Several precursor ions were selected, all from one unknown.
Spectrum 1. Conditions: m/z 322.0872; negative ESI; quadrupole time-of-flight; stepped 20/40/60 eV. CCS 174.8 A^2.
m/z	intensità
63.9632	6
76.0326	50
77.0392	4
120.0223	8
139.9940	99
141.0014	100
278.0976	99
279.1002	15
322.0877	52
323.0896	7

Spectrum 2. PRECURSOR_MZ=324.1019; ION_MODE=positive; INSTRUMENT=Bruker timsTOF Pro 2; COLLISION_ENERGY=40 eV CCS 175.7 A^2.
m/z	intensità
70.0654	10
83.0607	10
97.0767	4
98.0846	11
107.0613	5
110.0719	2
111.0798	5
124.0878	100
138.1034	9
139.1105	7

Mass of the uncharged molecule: 323.0945 from 322.0872 as [M-H]-; 323.0946 from 324.1019 as [M+H]+.
{"formula": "C14H17N3O4S", "fragments": "from the [M-H]- precursor, 278.0976 C13H16N3O2S-, 141.0014 C6H5O2S-, 76.0326 C6H4-, 63.9632 O2S-", "smiles": "CCn1nc(C)c(NS(=O)(=O)c2ccc(C(=O)O)cc2)c1C"}
